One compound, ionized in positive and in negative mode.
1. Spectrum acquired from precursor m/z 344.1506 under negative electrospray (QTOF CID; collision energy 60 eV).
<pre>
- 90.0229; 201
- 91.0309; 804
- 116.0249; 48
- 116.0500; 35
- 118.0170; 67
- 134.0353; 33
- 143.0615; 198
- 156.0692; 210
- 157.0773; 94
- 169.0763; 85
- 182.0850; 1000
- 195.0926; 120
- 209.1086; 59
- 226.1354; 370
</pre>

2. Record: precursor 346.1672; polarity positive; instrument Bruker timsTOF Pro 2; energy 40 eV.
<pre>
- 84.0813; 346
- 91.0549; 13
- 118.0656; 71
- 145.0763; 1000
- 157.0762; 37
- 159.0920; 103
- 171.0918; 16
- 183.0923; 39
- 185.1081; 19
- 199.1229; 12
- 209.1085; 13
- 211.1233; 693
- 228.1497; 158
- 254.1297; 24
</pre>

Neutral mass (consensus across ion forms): 345.1579 from 344.1506 as [M-H]-, 345.1599 from 346.1672 as [M+H]+
{"formula": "C20H19N5O", "fragments": "from the [M-H]- precursor, 226.1354 C14H16N3-, 182.0850 C12H10N2-, 156.0692 C10H8N2-, 91.0309 C5H3N2-, 90.0229 C5H2N2-", "name": "5-[2-(4-phenyl-1H-imidazol-2-yl)piperidine-1-carbonyl]-1H-pyrrole-3-carbonitrile", "smiles": "N#Cc1c[nH]c(C(=O)N2CCCCC2c2nc(-c3ccccc3)c[nH]2)c1"}
